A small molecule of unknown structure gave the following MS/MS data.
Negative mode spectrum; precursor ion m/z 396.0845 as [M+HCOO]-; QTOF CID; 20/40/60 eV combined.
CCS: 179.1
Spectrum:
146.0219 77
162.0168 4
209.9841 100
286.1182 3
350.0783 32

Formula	C13H16F3N3O3S
Groups	lactam, sulfonamide, pyridine, piperazine, trifluoromethyl
Name	3-propyl-4-{[6-(trifluoromethyl)pyridin-3-yl]sulfonyl}piperazin-2-one
Smiles	CCCC1C(=O)NCCN1S(=O)(=O)c1ccc(C(F)(F)F)nc1
